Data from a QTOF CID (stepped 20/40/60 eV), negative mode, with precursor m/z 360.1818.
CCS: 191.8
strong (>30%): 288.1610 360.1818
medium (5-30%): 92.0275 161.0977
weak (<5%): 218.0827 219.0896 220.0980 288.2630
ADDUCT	[M-H]-
FORMULA	C20H27NO5
SMILES	O=C(O)CCN(C(=O)c1cccc(OC2CCCC2)c1)C1CCOCC1
